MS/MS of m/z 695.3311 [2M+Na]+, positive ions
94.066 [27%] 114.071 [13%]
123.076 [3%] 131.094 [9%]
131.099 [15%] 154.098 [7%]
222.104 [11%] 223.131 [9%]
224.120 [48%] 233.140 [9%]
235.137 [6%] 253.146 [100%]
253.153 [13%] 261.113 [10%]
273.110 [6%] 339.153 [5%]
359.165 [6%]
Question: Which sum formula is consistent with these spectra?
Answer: C15H21FN6O2
Question: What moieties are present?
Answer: amide, tertiary amine, pyrrolidine, pyrazole
Question: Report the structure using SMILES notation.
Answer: CCc1cc(C(=O)NCC2CC(F)CN2Cc2noc(C)n2)[nH]n1
Question: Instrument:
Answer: Bruker timsTOF Pro 2
Question: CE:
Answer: 60 eV
Question: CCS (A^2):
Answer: 241.3
